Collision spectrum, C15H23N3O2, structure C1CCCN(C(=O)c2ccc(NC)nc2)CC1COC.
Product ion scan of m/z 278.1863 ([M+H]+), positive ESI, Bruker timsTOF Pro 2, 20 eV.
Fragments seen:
**LARGE (> 30 %)** 135.056 [C7H7N2O+]; 138.092 [C8H12NO+]; 170.119 [C9H16NO2+]; 278.187 [C15H24N3O2+]
**MEDIUM (5–30 %)** 102.055
**SMALL (≤ 5 %)** 110.097 [C7H12N+]; 128.071 [C6H10NO2+]
